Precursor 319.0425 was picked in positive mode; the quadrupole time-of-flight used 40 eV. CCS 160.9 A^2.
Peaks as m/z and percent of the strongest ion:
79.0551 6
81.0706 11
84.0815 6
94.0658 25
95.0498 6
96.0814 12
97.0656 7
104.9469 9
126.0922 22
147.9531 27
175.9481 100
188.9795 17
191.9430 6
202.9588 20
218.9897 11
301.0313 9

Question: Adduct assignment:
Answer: [M+H]+
Question: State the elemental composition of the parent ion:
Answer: C11H15N2O5S2+
Question: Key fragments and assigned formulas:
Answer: 202.9588 C5H3N2O3S2+; 188.9795 C5H5N2O2S2+; 175.9481 C4H2NO3S2+; 147.9531 C3H2NO2S2+; 126.0922 C7H12NO+; 96.0814 C6H10N+; 94.0658 C6H8N+; 81.0706 C6H9+
Question: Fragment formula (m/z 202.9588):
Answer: C5H3N2O3S2+
Question: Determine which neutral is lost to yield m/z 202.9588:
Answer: C6H12O2
Question: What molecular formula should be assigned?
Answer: C11H14N2O5S2
Question: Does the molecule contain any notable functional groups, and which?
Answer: carboxylic acid; sulfonamide; pyrrolidine
Question: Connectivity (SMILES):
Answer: C(=O)(O)c1nscc1S(=O)(=O)N1CC2COCC2(C)C1
